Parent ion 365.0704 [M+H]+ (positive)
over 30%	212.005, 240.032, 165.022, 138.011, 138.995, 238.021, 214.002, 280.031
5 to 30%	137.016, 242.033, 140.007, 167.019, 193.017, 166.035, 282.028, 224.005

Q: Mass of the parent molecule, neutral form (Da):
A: 364.0622
Q: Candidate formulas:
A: C13H13ClN8OS (+2.7 ppm), C11H6F6N8 (+3.2 ppm), C17H17Cl2F3O (+6.2 ppm), C12H12ClF3N6O2 (-8.5 ppm), C14H15ClF6O2 (-9.2 ppm); 148 CHNOPSFCl formulas within 10 ppm
Q: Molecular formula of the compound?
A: C13H13ClN8OS
Q: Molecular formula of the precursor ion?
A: C13H14ClN8OS+
Q: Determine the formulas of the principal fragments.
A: 238.021 C10H9ClN3S+, 212.005 C8H7ClN3S+, 165.022 C6H5N4S+
Q: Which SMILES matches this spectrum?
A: CCn1c(SCC(=O)Nc2nnn[nH]2)nnc1-c1cccc(Cl)c1
Q: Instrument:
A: Bruker timsTOF Pro 2
Q: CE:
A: 40 eV
Q: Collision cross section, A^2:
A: 186.8
